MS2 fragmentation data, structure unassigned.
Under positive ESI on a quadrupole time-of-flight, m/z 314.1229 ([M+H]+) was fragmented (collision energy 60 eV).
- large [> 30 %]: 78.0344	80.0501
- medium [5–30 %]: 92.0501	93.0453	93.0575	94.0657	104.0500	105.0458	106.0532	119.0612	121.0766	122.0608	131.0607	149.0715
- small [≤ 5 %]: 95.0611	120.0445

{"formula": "C13H14F3N5O", "name": "2-(dimethylamino)-N-[1-(2,2,2-trifluoroethyl)-1H-pyrazol-4-yl]pyridine-3-carboxamide", "smiles": "CN(C)c1ncccc1C(=O)Nc1cnn(CC(F)(F)F)c1"}
